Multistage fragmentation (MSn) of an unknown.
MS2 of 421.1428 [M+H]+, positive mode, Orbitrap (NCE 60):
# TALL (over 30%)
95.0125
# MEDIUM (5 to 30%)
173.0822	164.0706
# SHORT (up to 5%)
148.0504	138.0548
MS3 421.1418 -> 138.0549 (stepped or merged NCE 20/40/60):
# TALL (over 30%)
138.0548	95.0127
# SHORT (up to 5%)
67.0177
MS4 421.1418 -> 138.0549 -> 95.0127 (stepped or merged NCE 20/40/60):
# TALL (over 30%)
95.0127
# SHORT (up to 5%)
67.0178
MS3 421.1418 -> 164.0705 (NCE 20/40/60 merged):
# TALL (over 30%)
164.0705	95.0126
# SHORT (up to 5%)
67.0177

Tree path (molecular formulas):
C21H18FN6O3+ -(C14H10FN5O)-> C7H8NO2+ -(C2H5N)-> C5H3O2+
C21H18FN6O3+ -(C12H8FN5O)-> C9H10NO2+
Question: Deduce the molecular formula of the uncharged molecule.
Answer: C21H17FN6O3
Question: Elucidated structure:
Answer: O=C(c1ccco1)N1CCN(c2ncncc2-c2nc(-c3ccccc3F)no2)CC1
